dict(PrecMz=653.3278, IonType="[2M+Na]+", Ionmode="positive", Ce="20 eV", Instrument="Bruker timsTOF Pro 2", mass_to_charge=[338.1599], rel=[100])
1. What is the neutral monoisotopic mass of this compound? 315.1695
2. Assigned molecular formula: C16H21N5O2
3. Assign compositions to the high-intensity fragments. 338.1599 C16H21N5NaO2+
